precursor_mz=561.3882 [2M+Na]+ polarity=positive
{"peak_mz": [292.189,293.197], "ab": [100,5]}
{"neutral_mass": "269.1991", "formula": "C15H27NO3", "instrument": "Bruker timsTOF Pro 2", "collision_energy": "40 eV", "ccs": "250.9"}
